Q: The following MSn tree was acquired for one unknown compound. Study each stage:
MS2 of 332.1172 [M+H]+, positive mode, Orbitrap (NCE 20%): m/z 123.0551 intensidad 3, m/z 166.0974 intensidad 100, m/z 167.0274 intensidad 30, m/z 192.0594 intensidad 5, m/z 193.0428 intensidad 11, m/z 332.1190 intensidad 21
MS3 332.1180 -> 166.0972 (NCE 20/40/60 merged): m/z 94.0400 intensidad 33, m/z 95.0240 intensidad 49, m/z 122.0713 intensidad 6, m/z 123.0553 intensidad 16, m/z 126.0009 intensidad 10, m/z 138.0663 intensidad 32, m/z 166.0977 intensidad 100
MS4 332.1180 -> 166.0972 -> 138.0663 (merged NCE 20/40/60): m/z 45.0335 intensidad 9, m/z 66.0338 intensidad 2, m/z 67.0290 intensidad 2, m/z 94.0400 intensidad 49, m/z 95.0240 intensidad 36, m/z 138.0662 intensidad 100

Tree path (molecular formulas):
C15H18N5O2S+ -(C7H6N2OS)-> C8H12N3O+ -(C2H4)-> C6H8N3O+
{"formula": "C15H17N5O2S", "smiles": "CCn1nccc1C(=O)NCCn1c(C)nc2sccc2c1=O"}
